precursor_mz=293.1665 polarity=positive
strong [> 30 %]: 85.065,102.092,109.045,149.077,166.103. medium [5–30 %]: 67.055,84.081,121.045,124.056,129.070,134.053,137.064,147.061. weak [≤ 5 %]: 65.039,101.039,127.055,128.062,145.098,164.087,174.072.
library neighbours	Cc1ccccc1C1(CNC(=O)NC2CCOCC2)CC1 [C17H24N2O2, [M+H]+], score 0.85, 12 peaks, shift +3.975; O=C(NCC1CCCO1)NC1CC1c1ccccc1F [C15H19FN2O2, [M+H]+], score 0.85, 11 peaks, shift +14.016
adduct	[M+H]+
neutral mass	292.1587
formula	C16H21FN2O2
diagnostic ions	109.045 = fluorobenzyl
smiles	C1(NC(=O)NCC2(c3cccc(F)c3)CC2)CCCOC1
instrument	Bruker timsTOF Pro 2
collision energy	40 eV
ccs	163.6
